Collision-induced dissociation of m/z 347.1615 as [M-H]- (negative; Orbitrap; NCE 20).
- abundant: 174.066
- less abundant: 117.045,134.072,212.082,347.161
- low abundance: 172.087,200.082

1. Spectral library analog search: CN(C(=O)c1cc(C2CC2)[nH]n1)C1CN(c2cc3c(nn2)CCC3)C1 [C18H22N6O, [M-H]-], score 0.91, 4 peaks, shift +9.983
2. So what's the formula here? C19H20N6O
3. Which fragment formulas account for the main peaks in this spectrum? 212.082 C12H10N3O-, 200.082 C11H10N3O-, 174.066 C9H8N3O-, 134.072 C7H8N3-, 117.045 C7H5N2-
4. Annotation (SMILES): CN(C(=O)c1n[nH]c2ccccc12)C1CN(c2cc3c(nn2)CCC3)C1
